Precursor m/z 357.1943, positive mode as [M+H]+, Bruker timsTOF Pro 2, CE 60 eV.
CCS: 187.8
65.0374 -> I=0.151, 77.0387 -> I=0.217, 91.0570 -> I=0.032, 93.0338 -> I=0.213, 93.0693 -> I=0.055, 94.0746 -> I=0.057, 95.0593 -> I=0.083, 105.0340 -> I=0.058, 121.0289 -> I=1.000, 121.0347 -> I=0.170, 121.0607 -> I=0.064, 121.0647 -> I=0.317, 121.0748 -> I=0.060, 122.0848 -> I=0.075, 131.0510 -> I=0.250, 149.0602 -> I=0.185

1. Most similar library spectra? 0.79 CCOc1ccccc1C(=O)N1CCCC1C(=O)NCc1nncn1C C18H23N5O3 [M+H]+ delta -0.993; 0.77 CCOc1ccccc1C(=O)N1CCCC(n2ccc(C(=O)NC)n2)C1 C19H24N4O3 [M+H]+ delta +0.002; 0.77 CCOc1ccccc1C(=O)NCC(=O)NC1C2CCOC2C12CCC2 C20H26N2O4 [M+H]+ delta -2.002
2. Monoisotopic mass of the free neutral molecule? 356.1848
3. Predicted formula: C19H24N4O3
4. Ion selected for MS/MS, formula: C19H25N4O3+
5. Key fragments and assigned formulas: 131.0510 C9H7O+; 121.0647 C8H9O+; 121.0289 C7H5O2+; 93.0338 C6H5O+; 77.0387 C6H5+
6. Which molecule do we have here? 1-(2-ethoxybenzoyl)-N-[1-(1H-pyrazol-4-yl)ethyl]pyrrolidine-2-carboxamide
7. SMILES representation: CCOc1ccccc1C(=O)N1CCCC1C(=O)NC(C)c1cn[nH]c1
